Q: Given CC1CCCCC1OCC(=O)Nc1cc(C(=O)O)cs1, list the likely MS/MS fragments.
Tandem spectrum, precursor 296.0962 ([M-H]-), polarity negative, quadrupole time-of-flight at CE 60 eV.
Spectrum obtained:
s [>30%]: m/z 80.981 [C4HS-], 98.008 [C4H4NS-], 111.082 [C7H11O-], 194.120, 218.119
m [5-30%]: m/z 81.976, 83.992, 94.031 [C5H4NO-], 96.999 [C4H3NS-], 109.066 [C7H9O-], 126.002 [C5H4NOS-], 127.011 [C5H5NOS-]
